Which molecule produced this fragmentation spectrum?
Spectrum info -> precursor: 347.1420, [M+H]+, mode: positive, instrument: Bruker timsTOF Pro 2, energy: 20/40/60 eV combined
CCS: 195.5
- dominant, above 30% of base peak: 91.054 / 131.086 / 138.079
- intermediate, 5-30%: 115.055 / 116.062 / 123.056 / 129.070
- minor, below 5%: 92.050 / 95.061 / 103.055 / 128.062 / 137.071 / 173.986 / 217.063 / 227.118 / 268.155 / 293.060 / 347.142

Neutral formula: C18H22N2O3S. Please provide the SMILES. COc1cc(NC2CC(c3ccccc3)C2)ccc1NS(C)(=O)=O.
